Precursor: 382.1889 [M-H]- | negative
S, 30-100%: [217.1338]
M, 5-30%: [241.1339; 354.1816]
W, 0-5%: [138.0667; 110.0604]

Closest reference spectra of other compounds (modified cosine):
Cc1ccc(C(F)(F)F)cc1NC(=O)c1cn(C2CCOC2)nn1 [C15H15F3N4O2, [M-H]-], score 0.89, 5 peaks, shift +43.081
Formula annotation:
C20H25N5O3
Which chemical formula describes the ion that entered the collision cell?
C20H24N5O3-
Propose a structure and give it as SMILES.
c1(C(=O)Nc2ccc(C(=O)N3CCCCCC3)cc2)cn(C2CCOC2)nn1
Which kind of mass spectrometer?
Orbitrap ID-X
Energy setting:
NCE 20
